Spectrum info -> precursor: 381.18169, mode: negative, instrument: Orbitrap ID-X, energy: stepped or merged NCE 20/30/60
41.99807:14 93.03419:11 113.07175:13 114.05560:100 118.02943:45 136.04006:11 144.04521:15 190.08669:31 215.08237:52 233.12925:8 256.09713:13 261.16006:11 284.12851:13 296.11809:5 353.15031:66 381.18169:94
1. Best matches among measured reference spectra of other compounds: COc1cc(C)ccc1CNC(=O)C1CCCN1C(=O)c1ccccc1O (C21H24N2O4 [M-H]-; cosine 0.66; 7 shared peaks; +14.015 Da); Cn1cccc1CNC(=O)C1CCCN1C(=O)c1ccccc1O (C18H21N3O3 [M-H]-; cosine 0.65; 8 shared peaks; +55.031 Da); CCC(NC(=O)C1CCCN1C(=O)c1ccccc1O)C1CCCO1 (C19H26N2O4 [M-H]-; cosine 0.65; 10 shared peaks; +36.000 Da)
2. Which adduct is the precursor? [M-H]-
3. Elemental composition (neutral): C22H26N2O4
4. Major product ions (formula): 353.15031 C20H21N2O4-, 256.09713 C15H14NO3-, 215.08237 C12H11N2O2-, 190.08669 C11H12NO2-, 144.04521 C9H6NO-, 118.02943 C7H4NO-, 113.07175 C5H9N2O-, 41.99807 CNO-
5. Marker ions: 41.99807 = cyanate
6. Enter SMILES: CCOc1ccccc1C(=O)N1CCCC1C(=O)NCCc1ccc(O)cc1
